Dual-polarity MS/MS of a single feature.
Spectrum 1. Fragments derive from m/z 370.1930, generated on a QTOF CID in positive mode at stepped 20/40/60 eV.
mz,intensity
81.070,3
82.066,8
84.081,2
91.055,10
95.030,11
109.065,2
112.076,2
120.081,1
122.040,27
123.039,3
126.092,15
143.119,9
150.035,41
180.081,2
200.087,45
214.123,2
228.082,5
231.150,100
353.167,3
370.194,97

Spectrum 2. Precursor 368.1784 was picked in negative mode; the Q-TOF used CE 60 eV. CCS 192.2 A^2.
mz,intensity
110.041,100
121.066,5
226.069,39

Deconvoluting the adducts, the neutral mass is 369.1857 from 370.1930 as [M+H]+, 369.1857 from 368.1784 as [M-H]-.
Formula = C21H24FN3O2
Fragments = from the [M-H]- precursor, 226.069 C14H9FNO-, 121.066 C8H9O-, 110.041 C6H5FN-
Smiles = NC(=O)CC1CCN(C(C(=O)Nc2ccc(F)cc2)c2ccccc2)CC1
